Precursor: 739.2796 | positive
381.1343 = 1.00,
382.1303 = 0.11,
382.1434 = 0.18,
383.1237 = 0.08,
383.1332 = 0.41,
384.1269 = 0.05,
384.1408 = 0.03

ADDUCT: [2M+Na]+
FORMULA: C20H23ClN2O2
INSTRUMENT: Bruker timsTOF Pro 2
COLLISION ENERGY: 40 eV
CCS: 275.6
